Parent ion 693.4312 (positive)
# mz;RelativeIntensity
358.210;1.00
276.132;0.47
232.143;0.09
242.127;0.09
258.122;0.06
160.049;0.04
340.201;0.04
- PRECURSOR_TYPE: [2M+Na]+
- Molecular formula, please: C18H29N3O3
- Canonical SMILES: Cc1c(NC(=O)C(C)(O)C2CCC2)c(=O)n(C2CCCCC2)n1C
- Which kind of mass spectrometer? Bruker timsTOF Pro 2
- Which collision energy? 60 eV
- Collision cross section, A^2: 264.5
